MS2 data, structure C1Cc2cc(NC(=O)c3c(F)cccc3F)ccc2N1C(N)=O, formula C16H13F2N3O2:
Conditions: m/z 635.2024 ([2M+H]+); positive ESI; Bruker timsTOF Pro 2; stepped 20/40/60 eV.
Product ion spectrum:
over 30%:
318.105
5 to 30%:
141.015 273.084
up to 5%:
133.076
Ion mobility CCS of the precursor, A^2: 239.9
